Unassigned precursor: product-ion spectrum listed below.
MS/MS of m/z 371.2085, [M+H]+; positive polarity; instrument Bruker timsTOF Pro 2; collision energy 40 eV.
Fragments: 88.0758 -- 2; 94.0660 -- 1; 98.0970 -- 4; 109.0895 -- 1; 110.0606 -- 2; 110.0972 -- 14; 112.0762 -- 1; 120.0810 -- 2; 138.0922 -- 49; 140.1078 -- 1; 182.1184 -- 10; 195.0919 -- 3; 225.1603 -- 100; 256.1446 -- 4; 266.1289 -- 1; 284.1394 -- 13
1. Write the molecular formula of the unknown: C20H26N4O3
2. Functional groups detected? amide, tertiary amine, nitrile, benzene ring, piperidine, morpholine
3. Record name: N-(2-cyanophenyl)-2-[4-(morpholine-4-carbonyl)piperidin-1-yl]propanamide
4. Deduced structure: CC(C(=O)Nc1ccccc1C#N)N1CCC(C(=O)N2CCOCC2)CC1
